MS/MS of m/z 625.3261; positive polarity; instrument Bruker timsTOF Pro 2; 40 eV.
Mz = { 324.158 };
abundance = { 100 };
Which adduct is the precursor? [2M+Na]+. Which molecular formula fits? C18H23NO3.
